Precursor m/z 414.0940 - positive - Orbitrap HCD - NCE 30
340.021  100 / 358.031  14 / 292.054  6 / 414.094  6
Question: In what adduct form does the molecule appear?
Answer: [M+H]+
Question: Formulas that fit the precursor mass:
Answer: C20H19N3O3S2 (-0.1 ppm), C22H18Cl2FN3 (+1.3 ppm), C14H17Cl2N9O2 (-3.6 ppm); 110 CHNOPSFCl formulas within 5 ppm
Question: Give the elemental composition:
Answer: C20H19N3O3S2
Question: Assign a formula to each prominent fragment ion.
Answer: 358.031 C16H12N3O3S2+; 340.021 C16H10N3O2S2+; 292.054 C16H10N3OS+
Question: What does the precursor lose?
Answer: C4H8 (butene) to 358.031
Question: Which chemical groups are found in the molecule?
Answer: sulfone; phenol; aniline nitrogen; benzene ring; pyridine; thiazole
Question: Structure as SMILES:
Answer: CC(C)(C)S(=O)(=O)c1cc2c(Nc3ccc4scnc4c3)ccnc2cc1O
